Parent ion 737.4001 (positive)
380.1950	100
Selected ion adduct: [2M+Na]+. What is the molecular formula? C20H27N3O3. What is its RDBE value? 9. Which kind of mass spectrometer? Bruker timsTOF Pro 2. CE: 20/40/60 eV combined. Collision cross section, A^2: 270.1.
